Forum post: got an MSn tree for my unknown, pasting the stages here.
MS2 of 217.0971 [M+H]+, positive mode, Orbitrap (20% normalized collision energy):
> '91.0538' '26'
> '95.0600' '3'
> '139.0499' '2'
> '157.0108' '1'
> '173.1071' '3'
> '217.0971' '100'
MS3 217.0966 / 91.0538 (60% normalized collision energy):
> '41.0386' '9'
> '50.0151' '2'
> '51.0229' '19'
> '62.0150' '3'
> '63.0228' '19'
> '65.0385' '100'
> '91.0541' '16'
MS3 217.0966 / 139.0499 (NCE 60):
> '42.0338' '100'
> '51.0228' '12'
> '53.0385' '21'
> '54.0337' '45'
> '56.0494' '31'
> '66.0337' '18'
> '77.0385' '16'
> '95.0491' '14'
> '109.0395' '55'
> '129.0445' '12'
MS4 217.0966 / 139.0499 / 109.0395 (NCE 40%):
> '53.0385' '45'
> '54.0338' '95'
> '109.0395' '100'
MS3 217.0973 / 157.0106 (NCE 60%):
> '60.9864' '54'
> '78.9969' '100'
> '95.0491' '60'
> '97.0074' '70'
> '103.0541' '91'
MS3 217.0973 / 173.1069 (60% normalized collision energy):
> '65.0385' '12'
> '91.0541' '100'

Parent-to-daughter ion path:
C12H13N2O2+, minus C5H6N2O2 gives C7H7+
C12H13N2O2+, minus C6H6 gives C6H7N2O2+, minus CH2O gives C5H5N2O+
C12H13N2O2+, minus CO2 gives C11H13N2+
Elemental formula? C12H12N2O2. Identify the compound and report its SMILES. Cn1ncc(C(=O)O)c1Cc1ccccc1.
